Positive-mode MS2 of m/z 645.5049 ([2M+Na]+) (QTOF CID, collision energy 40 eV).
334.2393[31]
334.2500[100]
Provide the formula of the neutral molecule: C17H33N3O2
